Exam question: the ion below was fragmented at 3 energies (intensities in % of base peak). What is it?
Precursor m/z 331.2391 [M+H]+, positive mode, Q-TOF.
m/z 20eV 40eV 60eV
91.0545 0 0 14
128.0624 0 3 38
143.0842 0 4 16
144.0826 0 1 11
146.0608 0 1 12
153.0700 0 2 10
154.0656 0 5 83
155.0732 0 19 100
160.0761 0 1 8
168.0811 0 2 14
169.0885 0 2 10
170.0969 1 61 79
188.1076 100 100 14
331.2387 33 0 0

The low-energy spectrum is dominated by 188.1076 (C12H14NO+), the high-energy spectrum by 155.0732 (C11H9N+).
Neutral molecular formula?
C20H30N2O2
Compound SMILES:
COC1CCN(C(=O)c2cc(C)ccc2N2CCCC2)CC1(C)C
